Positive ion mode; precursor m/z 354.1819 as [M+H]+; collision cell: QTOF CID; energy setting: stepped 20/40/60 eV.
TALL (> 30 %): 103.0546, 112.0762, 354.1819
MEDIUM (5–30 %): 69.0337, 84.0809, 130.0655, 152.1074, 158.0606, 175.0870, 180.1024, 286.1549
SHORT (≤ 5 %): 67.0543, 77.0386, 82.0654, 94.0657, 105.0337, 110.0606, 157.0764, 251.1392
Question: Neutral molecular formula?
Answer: C20H23N3O3
Question: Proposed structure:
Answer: O=C(NCc1coc(-c2ccccc2)n1)C1CCN(C(=O)C2CC2)CC1
